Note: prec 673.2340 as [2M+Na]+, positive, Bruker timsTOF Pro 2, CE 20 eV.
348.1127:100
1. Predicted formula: C18H16FN3O2
